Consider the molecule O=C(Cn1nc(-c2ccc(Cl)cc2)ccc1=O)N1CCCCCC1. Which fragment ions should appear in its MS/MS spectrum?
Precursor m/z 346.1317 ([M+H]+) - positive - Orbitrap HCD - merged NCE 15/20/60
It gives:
55.054 (3%)
100.112 (100%)
156.069 (5%)
164.027 (7%)
176.027 (4%)
183.056 (9%)
184.064 (11%)
191.038 (21%)
192.022 (5%)
219.033 (50%)
247.027 (63%)
346.131 (21%)
